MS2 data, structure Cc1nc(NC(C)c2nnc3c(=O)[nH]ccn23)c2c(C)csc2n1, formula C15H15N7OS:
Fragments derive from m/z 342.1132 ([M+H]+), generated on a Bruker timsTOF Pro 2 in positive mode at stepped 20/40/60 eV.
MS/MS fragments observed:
138.036 3
139.033 11
163.033 9
165.049 9
179.065 11
180.061 6
206.076 100
342.114 39
